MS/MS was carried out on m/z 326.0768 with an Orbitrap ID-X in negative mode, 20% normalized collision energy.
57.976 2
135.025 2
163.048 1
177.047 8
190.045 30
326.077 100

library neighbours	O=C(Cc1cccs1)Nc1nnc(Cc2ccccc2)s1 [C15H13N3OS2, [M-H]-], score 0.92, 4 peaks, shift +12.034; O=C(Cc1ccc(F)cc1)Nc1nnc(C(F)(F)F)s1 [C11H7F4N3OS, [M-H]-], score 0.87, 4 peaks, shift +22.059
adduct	[M-H]-
formula	C17H14FN3OS
smiles	Fc1ccc(CC(=O)Nc2nnc(-c3ccccc3C)s2)cc1
